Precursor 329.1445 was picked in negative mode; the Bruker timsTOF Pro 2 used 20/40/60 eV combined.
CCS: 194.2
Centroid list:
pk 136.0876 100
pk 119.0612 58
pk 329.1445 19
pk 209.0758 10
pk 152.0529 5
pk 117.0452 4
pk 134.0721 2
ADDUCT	[M-H]-
FORMULA	C17H22N4OS
SMILES	CSc1ccccc1C(C)NC(=O)NC1CCCc2cn[nH]c21
NAME	1-[(1S)-1-[2-(methylsulfanyl)phenyl]ethyl]-3-(4,5,6,7-tetrahydro-1H-indazol-7-yl)urea
